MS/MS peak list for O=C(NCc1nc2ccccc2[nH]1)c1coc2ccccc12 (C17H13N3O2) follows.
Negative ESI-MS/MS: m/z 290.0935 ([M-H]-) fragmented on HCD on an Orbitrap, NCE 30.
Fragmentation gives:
abundant [above 30% of base peak]: 41.998 [CNO-], 160.040 [C9H6NO2-], 172.051 [C9H6N3O-], 247.087, 290.093 [C17H12N3O2-] | less abundant [5-30%]: 117.034 [C8H5O-], 117.045 [C7H5N2-], 144.056 [C8H6N3-], 147.056 | low abundance [below 5%]: 184.051
